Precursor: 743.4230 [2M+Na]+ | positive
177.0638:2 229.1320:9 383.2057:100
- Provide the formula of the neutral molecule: C19H28N4O3
- Annotated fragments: 383.2057 C19H28N4NaO3+, 229.1320 C12H18N2NaO+
- Translate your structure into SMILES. Cc1cc(C)c(NC(=O)CN(C)C(=O)NC2CCCCNC2=O)c(C)c1
- Which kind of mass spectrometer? Bruker timsTOF Pro 2
- Collision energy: stepped 20/40/60 eV
- CCS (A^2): 256.9
